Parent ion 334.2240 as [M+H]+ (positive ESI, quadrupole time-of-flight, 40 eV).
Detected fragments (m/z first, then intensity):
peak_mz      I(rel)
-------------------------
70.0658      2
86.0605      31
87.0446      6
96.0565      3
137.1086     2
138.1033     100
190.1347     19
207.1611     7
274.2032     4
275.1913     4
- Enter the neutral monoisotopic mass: 333.2165
- Give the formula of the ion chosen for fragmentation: C17H28N5O2+
- Is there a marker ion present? 70.0658 = pyrrolinium (proline/pyrrolidine immonium)
- MolecularFormula: C17H27N5O2
- Structure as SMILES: CC(=O)NCCCC(=O)N1CCCC1c1nnc2n1CCCCC2
